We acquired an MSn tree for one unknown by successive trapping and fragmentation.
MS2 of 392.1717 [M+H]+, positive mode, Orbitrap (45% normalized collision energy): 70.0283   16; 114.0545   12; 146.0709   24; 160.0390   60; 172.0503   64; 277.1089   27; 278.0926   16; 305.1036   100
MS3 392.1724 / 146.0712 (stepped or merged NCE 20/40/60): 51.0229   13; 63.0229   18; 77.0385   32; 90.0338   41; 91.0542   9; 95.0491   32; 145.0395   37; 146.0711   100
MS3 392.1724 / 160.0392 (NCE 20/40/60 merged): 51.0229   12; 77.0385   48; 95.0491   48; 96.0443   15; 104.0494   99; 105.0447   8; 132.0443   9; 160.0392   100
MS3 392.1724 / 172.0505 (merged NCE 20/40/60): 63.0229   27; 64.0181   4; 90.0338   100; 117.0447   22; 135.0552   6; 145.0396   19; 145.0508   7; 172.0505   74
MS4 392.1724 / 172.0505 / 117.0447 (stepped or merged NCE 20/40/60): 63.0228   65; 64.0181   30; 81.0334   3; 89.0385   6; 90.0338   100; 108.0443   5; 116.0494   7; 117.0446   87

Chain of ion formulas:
C21H22N5O3+, minus C13H14N2O3 gives C8H8N3+
C21H22N5O3+, minus C12H16N4O gives C9H6NO2+
C21H22N5O3+, minus C12H16N2O2 gives C9H6N3O+, minus C2HNO gives C7H5N2+
formula: C21H21N5O3
smiles: Cc1c(NC(=O)c2ccc(-n3cnnc3)cc2)cccc1C(=O)N1CCOCC1
